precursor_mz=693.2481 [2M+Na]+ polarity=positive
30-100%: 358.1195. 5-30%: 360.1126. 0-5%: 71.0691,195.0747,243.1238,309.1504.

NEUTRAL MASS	335.1304
FORMULA	C16H21N3O3S
SMILES	CC(C)c1nnc(C2COCCN2C(=O)CCc2ccsc2)o1
INSTRUMENT	Bruker timsTOF Pro 2
COLLISION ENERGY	60 eV
CCS	249.8
